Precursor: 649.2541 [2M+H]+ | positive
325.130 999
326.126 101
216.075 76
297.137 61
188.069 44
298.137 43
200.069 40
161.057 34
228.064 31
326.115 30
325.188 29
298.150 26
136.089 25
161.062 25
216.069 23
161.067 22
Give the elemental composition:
C17H16N4O3
Calculated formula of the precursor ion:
C34H33N8O6+
MS2 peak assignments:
325.130 C17H17N4O3+, 188.069 C11H10NO2+
Enter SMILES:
CCc1nnc2n1CCN(C(=O)c1cc(=O)c3ccccc3o1)C2
Compound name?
2-{3-ethyl-5H,6H,7H,8H-[1,2,4]triazolo[4,3-a]pyrazine-7-carbonyl}-4H-chromen-4-one
MS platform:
Bruker timsTOF Pro 2
CE:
60 eV
CCS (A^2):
236.9
